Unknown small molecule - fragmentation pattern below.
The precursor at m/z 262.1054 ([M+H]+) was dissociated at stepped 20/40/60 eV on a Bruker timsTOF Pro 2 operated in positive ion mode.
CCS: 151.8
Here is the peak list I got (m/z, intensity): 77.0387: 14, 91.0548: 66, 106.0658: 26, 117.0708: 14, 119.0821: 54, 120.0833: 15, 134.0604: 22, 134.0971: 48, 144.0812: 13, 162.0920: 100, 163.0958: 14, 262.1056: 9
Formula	C12H14F3NO2
Smiles	CCc1cccc(C)c1NC(=O)OCC(F)(F)F
